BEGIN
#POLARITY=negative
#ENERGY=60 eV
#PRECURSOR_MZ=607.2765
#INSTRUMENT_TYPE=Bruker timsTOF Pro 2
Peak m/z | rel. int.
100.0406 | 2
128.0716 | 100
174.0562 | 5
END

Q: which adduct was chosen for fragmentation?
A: [2M-H]-
Q: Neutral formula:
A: C16H20N2O4
Q: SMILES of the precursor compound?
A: CC(=O)Nc1ccc(CC(=O)N(C2CC2)C(C)C(=O)O)cc1
